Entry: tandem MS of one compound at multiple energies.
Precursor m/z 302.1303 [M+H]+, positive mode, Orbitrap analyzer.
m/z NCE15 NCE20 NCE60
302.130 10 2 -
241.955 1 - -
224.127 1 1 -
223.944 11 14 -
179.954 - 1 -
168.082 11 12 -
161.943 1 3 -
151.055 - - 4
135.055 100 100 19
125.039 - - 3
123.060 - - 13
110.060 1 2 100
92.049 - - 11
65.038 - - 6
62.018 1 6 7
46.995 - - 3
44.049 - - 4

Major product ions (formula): 168.082 C9H11FNO+, 135.055 C7H7N2O+, 123.060 C8H8F+, 92.049 C6H6N+. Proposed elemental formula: C16H16FN3O2. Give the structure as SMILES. n1ccccc1CNC(=O)N1CCOc2cccc(F)c2C1.
